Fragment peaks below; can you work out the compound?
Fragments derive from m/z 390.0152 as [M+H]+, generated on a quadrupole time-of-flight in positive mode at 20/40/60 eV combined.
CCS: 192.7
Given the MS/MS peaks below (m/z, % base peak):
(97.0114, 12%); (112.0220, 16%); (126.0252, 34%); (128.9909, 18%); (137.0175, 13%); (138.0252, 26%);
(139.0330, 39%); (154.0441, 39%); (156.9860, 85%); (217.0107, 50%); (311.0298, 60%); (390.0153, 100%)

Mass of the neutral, [M+H]+ basis: 390.0152 - 1.0073 = 389.0079 Da
formula_candidates=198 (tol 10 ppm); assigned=C14H13ClFN3O3S2; error=+2.1 ppm; rdbe=9
Product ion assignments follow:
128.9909 C6H3ClF+, loss of C8H11N3O3S2
112.0220 C5H6NS+, loss of C9H8ClFN2O3S
Substructure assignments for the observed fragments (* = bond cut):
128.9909 *c1ccc(F)c(Cl)c1
Compound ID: N-[5-(3-chloro-4-fluorobenzoyl)-4H,5H,6H,7H-[1,3]thiazolo[5,4-c]pyridin-2-yl]methanesulfonamide; molecular formula C14H13ClFN3O3S2; SMILES CS(=O)(=O)Nc1nc2c(s1)CN(C(=O)c1ccc(F)c(Cl)c1)CC2
